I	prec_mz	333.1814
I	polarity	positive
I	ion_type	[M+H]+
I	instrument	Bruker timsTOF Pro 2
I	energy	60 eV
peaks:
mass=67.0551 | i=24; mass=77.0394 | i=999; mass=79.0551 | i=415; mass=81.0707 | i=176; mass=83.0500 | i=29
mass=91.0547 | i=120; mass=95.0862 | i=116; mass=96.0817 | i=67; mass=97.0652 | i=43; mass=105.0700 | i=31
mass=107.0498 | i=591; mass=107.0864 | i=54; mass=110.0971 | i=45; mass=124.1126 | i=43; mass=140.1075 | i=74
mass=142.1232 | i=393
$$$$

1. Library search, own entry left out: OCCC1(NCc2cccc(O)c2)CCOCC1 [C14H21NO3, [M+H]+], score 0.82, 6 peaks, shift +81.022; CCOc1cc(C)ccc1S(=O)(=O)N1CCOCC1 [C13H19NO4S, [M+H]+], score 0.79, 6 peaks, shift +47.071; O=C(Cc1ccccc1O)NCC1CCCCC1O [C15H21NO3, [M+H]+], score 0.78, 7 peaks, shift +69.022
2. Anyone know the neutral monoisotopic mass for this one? 332.1736
3. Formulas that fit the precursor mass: C18H24N2O4 (+1.6 ppm), C18H27ClF2O (+6.8 ppm), C17H27F2O2P (+7.4 ppm); 34 CHNOPSFCl formulas within 10 ppm
4. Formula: C18H24N2O4
5. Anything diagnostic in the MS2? 77.0394 = phenyl
6. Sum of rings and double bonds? 8
7. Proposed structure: C(NC(=O)COc1ccccc1)C(=O)N1CCCC2(CCOC2)C1
